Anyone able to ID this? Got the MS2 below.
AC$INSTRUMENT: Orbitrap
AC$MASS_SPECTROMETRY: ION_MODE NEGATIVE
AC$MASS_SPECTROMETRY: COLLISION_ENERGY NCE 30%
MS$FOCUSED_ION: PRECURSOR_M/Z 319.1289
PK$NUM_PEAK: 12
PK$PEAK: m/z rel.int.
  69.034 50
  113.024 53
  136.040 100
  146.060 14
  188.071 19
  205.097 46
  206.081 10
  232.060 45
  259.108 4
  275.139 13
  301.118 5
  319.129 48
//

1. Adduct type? [M-H]-
2. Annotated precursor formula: C16H19N2O5-
3. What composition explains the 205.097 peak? C11H13N2O2-
4. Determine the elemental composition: C16H20N2O5
5. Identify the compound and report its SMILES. O=C(O)CCCC(=O)Nc1ccccc1C(=O)N1CCOCC1
